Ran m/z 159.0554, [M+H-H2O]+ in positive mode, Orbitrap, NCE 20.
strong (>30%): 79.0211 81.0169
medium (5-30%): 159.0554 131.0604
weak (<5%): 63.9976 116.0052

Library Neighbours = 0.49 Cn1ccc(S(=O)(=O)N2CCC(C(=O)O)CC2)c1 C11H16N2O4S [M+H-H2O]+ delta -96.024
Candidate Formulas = C9H8N2O2 (+0.6 ppm)
Formula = C9H8N2O2
Fragments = 131.0604 C8H7N2+
Smiles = Cc1nc(C(=O)O)c2ccccn12
